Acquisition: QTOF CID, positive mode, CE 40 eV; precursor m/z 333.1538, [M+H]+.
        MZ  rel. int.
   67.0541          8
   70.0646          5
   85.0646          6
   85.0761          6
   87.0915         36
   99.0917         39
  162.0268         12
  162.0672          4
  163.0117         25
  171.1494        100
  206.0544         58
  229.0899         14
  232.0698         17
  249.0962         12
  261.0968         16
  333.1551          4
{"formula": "C14H19F3N4O2", "groups": "amide; tertiary amine; piperazine; imidazole; trifluoromethyl", "smiles": "O=C(c1nc[nH]c1C(F)(F)F)N1CCN(C2CCOCC2)CC1", "name": "1-(oxan-4-yl)-4-[5-(trifluoromethyl)-1H-imidazole-4-carbonyl]piperazine"}
